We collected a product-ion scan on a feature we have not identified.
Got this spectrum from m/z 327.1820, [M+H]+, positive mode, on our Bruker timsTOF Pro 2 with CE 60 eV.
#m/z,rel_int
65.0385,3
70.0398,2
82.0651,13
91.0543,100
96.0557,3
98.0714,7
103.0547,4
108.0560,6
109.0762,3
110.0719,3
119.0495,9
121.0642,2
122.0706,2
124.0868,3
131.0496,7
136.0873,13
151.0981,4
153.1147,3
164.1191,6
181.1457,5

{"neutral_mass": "326.1743", "precursor_ion": "C18H23N4O2+", "fragments": "136.0873 C7H10N3+, 131.0496 C9H7O+, 119.0495 C8H7O+, 91.0543 C7H7+, 82.0651 C5H8N+", "diagnostic_ions": "91.0543 = benzyl/tropylium", "formula": "C18H22N4O2", "rdbe": "10", "groups": "amide; benzene ring; piperidine", "smiles": "CCn1cnnc1C1CCN(C(=O)C2Cc3ccccc3O2)CC1"}
